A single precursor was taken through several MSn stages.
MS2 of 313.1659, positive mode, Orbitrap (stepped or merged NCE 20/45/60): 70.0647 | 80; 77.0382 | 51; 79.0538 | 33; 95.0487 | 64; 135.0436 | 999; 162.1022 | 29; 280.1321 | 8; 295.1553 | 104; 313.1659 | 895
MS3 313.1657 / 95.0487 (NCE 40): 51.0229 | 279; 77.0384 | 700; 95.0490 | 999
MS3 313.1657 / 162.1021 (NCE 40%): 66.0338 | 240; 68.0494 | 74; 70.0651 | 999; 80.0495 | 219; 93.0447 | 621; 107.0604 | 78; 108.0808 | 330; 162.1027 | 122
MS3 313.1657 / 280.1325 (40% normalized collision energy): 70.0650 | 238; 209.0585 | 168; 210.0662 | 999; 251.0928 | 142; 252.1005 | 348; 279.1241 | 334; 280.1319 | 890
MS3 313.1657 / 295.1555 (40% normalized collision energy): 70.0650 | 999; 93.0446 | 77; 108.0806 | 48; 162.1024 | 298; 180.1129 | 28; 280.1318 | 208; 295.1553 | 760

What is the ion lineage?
C17H21N4O2+, minus C11H14N4O gives C6H7O+
C17H21N4O2+, minus C8H9NO2 gives C9H12N3+
C17H21N4O2+, minus CH5O gives C16H16N4O+
C17H21N4O2+, minus H2O gives C17H19N4O+
adduct: [M+H]+
formula: C17H20N4O2
smiles: COc1ccccc1C(=O)NCc1nccc(N2CCCC2)n1
